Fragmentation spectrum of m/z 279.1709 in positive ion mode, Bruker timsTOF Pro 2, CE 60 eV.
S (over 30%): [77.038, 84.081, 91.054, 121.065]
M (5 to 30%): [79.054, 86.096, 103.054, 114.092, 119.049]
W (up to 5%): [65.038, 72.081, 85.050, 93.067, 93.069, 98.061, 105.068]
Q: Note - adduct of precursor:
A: [M+H]+
Q: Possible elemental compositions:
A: C15H22N2O3 (+2.1 ppm), C13H24F2N2S (+2.9 ppm), C10H23ClN6O (+5.2 ppm), C9H23N6O2P (+5.8 ppm); 12 CHNOPSFCl formulas within 10 ppm
Q: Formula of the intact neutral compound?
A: C15H22N2O3
Q: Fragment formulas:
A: 121.065 C8H9O+, 114.092 C6H12NO+, 103.054 C8H7+, 91.054 C7H7+, 86.096 C5H12N+, 84.081 C5H10N+, 79.054 C6H7+, 77.038 C6H5+
Q: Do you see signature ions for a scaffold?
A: 91.054 = benzyl/tropylium, 77.038 = phenyl
Q: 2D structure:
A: CCN1CCOC(C(=O)NCc2cccc(CO)c2)C1
